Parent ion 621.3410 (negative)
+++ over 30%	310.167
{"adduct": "[2M-H]-", "formula": "C17H21N5O", "fragments": "310.167 C17H20N5O-", "rdbe": "10", "instrument": "Bruker timsTOF Pro 2", "collision_energy": "stepped 20/40/60 eV", "ccs": "242.9"}
